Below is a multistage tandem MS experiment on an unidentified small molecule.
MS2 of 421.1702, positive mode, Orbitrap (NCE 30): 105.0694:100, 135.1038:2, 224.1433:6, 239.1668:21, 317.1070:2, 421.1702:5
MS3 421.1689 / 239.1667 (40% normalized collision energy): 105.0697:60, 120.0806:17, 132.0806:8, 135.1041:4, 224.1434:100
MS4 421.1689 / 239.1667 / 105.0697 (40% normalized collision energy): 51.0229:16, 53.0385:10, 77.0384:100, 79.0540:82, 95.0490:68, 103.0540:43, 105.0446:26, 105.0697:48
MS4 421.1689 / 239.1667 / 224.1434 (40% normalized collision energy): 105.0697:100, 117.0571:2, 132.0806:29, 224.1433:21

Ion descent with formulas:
C23H25N4O2S+, minus C6H4N3O2S gives C17H21N+, minus C9H12N gives C8H9+
C23H25N4O2S+, minus C6H4N3O2S gives C17H21N+, minus CH3 gives C16H18N+
Precursor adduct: [M+H]+
Candidate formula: C23H24N4O2S
SMILES: Cc1ccccc1CN(c1ccc(C(C)C)cc1)S(=O)(=O)c1cccn2cnnc12
